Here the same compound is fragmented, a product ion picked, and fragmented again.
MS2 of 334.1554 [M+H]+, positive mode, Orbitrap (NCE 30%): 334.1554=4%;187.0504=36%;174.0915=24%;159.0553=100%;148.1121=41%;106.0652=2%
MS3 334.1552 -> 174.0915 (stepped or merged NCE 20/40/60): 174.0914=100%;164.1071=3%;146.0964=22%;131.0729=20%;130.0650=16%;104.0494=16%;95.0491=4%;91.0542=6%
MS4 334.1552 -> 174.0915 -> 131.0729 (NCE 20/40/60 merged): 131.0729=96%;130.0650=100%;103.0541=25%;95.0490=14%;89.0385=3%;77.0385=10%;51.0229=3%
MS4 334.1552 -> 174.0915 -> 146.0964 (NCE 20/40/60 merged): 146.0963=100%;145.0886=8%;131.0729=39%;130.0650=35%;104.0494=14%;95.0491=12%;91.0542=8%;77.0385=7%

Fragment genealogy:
C20H20N3O2+ -(C9H8N2O)-> C11H12NO+ -(C2H3O)-> C9H9N+
C20H20N3O2+ -(C9H8N2O)-> C11H12NO+ -(CO)-> C10H12N+
Q: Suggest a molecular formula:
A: C20H19N3O2
Q: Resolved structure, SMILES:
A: CC1Cc2ccccc2N(C(=O)Cc2n[nH]c(=O)c3ccccc23)C1
